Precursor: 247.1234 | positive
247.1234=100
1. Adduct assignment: [M+H]+
2. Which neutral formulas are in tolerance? C17H14N2 (+1.7 ppm), C14H15FN2O (-2.9 ppm), C7H12F2N8 (+3.4 ppm), C6H17ClF2N6 (-4.1 ppm); 6 CHNOPSFCl formulas within 5 ppm
3. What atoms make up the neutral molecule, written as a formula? C17H14N2
4. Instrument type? Orbitrap ID-X
5. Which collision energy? 20% (normalized)
